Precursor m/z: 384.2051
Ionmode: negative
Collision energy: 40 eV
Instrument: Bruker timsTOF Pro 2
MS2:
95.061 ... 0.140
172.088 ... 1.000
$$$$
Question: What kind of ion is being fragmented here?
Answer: [M+HCOO]-
Question: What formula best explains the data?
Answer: C19H25N5O
Question: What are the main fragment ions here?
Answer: 172.088 C10H10N3-; 95.061 C5H7N2-
Question: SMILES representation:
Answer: Cc1cc(C)n(-c2ccc(CNC(=O)NCC3CC=CCC3)cn2)n1
